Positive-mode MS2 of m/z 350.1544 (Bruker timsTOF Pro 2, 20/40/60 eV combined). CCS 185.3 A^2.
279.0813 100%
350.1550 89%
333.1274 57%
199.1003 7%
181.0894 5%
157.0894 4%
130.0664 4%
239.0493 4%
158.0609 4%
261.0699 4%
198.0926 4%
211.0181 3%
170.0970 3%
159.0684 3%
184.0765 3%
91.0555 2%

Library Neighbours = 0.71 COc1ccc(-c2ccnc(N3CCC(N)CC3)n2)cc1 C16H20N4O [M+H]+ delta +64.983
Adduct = [M+H]+
Neutral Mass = 349.1460
Formula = C17H23N3O3S
Fragments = 333.1274 C17H21N2O3S+; 279.0813 C13H15N2O3S+; 239.0493 C10H11N2O3S+; 199.1003 C13H13NO+; 158.0609 C10H8NO+
Smiles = NC(=O)c1cc(S(N)(=O)=O)ccc1N1CCCC2(CC=CCC2)C1
